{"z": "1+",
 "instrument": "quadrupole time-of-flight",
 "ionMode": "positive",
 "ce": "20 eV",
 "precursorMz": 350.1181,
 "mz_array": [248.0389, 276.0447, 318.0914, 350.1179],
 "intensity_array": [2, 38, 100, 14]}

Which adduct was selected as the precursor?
[M+H]+
Possible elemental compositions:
C16H19N3O4S (+3.4 ppm), C8H15F4N7O4 (-3.8 ppm), C15H22Cl2FN3O (-4.5 ppm), C11H26Cl2N3O3P (+5.6 ppm), C21H19NO2S (-8.1 ppm); 86 CHNOPSFCl formulas within 10 ppm
Formula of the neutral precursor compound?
C16H19N3O4S
For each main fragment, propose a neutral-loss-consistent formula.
318.0914 C15H16N3O3S+; 276.0447 C12H10N3O3S+
Functional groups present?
ester, amide, methoxy, thiophene
Name:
methyl 4,5-dimethyl-2-(6-oxo-1-propyl-1,6-dihydropyridazine-3-amido)thiophene-3-carboxylate
Please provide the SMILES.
CCCn1nc(C(=O)Nc2sc(C)c(C)c2C(=O)OC)ccc1=O
